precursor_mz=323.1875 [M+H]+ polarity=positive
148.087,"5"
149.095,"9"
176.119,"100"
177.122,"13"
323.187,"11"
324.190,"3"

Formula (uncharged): C19H22N4O
Fragment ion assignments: 176.119 C10H14N3+; 148.087 C8H10N3+
Propose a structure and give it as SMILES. C1CN(C(C)C(=O)N2CCc3ccccc32)Cc2nc(C)ncc21
Which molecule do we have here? 1-(2,3-dihydro-1H-indol-1-yl)-2-{2-methyl-5H,6H,7H,8H-pyrido[3,4-d]pyrimidin-7-yl}propan-1-one
MS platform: Bruker timsTOF Pro 2
Energy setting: 20 eV
Collision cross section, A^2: 181.8
